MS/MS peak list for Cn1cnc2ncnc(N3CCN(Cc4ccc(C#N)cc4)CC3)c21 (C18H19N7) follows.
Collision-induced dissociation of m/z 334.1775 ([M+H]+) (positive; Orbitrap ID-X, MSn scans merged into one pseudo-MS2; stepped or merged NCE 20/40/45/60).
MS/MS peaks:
44.0494 9
89.0384 8
106.0398 7
116.0492 16
133.0507 7
135.0663 13
149.0820 11
150.0773 8
162.0770 9
176.0929 85
190.1085 7
334.1768 100
